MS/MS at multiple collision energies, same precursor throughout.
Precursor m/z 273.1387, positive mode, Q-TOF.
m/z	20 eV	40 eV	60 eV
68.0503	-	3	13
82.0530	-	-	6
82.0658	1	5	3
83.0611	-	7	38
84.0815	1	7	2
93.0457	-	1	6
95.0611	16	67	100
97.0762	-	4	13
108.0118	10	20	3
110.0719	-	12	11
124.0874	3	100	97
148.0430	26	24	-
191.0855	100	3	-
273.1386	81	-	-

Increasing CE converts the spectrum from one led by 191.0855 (C7H15N2O2S+) to one led by 95.0611 (C5H7N2+).
Q: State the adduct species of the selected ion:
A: [M+H]+
Q: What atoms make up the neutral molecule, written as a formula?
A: C11H20N4O2S
Q: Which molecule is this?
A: N,3-dimethyl-N-[(1-methyl-1H-pyrazol-4-yl)methyl]pyrrolidine-1-sulfonamide
Q: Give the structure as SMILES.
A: CC1CCN(S(=O)(=O)N(C)Cc2cnn(C)c2)C1
